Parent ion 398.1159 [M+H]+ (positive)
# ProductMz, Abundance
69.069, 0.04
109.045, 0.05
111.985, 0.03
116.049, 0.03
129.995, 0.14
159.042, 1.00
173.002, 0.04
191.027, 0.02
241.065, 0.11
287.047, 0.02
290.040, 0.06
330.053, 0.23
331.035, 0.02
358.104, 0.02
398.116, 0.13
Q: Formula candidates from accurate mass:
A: C17H17F2N3O6 (+0.2 ppm), C11H18F3N9S2 (+1.9 ppm), C23H16ClN5 (-2.0 ppm), C18H18F3N3O2S (+3.6 ppm), C16H21ClN5O3P (+4.0 ppm); 84 CHNOPSFCl formulas within 5 ppm
Q: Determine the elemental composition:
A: C18H18F3N3O2S
Q: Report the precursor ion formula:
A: C18H19F3N3O2S+
Q: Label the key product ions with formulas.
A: 330.053 C13H11F3N3O2S+, 290.040 C13H9FN3O2S+, 159.042 C8H6F3+
Q: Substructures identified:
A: amide; benzene ring; thiazole; trifluoromethyl
Q: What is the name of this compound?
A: N2-CYCLOPENTYL-N4-{[3-(TRIFLUOROMETHYL)PHENYL]METHYL}-1,3-THIAZOLE-2,4-DICARBOXAMIDE
Q: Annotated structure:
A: N(C(=O)c1nc(C(=O)NCc2cccc(C(F)(F)F)c2)cs1)C1CCCC1
Q: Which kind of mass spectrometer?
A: Orbitrap ID-X
Q: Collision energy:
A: merged NCE 20/30/60
